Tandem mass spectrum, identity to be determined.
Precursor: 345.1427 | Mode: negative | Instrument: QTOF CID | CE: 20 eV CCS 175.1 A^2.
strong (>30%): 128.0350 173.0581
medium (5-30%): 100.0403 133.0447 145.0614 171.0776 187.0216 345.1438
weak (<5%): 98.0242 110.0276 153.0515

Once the [M-H]- adduct is accounted for, M = 345.1427 + 1.0073 = 346.1500 Da.
A 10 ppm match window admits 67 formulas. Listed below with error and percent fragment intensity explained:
C16H21F3N2O3 -1.3 ppm, 100%
C12H28FN2O4PS +2.4 ppm, 97%
C11H24F2N4O4S +3.9 ppm, 97%
C16H21F3N2O3 (-1.3 ppm, RDBE 6) gives the best fit to the product ions.
Sub-formulas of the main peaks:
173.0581 C9H8F3-, loss of C7H12N2O3
171.0776 C7H11N2O3-, loss of C9H9F3
145.0614 C5H9N2O3-, loss of C11H11F3
133.0447 C9H6F-, loss of C7H14F2N2O3
128.0350 C5H6NO3-, loss of C11H14F3N
100.0403 C4H6NO2-, loss of C12H14F3NO
98.0242 C4H4NO2-, loss of C12H16F3NO
Assign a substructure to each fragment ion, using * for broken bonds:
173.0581 *C(C)c1ccccc1C(F)(F)F
171.0776 *C(C)NC(=O)NC1COCC1O
145.0614 *NC(=O)NC1COCC1O
128.0350 *C(=O)NC1COCC1O
Name: 3-(4-hydroxyoxolan-3-yl)-1-{3-[2-(trifluoromethyl)phenyl]butan-2-yl}urea; Formula: C16H21F3N2O3; SMILES: C(C)(NC(=O)NC1COCC1O)C(C)c1ccccc1C(F)(F)F
FYI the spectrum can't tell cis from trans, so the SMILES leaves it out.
